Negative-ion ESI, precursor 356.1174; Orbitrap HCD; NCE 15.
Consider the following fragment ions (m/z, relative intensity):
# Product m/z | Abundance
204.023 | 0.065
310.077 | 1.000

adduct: [M+Cl]-
candidate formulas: C13H24ClF4NO (-0.8 ppm), C19H19N3O2 (+0.8 ppm), C11H20F5N3O2 (+1.3 ppm), C14H22F3N3S (-2.0 ppm); 19 CHNOPSFCl formulas within 5 ppm
formula: C19H19N3O2
